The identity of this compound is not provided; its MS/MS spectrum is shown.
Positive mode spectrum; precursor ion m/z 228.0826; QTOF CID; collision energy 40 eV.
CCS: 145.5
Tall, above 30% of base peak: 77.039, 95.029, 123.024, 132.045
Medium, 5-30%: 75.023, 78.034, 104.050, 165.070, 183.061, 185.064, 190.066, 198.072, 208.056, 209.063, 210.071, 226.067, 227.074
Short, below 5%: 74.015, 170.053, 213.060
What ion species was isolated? [M+H-CH3OH]+
What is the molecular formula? C15H14FNO2
Detected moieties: amide, methoxy, benzene ring, aryl fluoride
Structural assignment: COCc1cccc(NC(=O)c2ccc(F)cc2)c1
Name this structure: 4-fluoro-N-[3-(methoxymethyl)phenyl]benzamide
